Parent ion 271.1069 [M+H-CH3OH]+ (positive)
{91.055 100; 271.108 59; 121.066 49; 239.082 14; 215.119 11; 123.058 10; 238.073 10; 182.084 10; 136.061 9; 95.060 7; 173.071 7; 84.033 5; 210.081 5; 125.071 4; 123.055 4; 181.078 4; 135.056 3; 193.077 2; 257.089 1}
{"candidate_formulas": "C12H22F3O3P (-0.1 ppm), C16H18N2O4 (-2.7 ppm), C8H20ClFN6O3 (-3.7 ppm), C13H19FN2O5 (-6.5 ppm); 40 CHNOPSFCl formulas within 10 ppm", "formula": "C16H18N2O4", "fragments": "239.082 C14H11N2O2+, 121.066 C8H9O+, 91.055 C7H7+", "diagnostic_ions": "91.055 = benzyl/tropylium", "smiles": "COC(=O)c1[nH]c(C)cc1NC(=O)Cc1ccccc1OC", "instrument": "Bruker timsTOF Pro 2", "collision_energy": "20/40/60 eV combined", "ccs": "161.8"}
